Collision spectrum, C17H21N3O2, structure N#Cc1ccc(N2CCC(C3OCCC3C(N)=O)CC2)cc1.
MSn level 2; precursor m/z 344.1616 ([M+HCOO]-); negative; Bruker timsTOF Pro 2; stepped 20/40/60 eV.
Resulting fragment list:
298.156 100
255.149 7
117.045 35
